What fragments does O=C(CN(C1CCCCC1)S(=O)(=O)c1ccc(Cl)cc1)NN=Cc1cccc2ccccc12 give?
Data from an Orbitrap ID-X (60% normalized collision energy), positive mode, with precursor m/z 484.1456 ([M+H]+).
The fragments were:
154.0646 | 100
171.0913 | 85 C11H11N2+
174.9613 | 74 C6H4ClO2S+
